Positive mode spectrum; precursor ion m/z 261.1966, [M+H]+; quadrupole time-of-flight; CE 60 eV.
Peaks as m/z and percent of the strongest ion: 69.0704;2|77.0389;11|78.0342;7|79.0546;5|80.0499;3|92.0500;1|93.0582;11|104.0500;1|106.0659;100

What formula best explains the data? C16H24N2O. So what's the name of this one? N-(1-methylcycloheptyl)-3-(pyridin-4-yl)propanamide. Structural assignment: CC1(NC(=O)CCc2ccncc2)CCCCCC1.
